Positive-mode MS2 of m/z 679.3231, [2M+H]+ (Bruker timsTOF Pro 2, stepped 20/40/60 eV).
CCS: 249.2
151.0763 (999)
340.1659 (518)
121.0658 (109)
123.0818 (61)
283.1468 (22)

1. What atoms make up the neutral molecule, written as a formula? C19H21N3O3
2. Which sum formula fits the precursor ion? C38H43N6O6+
3. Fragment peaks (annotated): 340.1659 C19H22N3O3+, 151.0763 C9H11O2+, 123.0818 C8H11O+, 121.0658 C8H9O+
4. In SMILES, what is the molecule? c1cccc2c(C(=O)N(C)Cc3cc(OC)ccc3OC)nc(C)n12
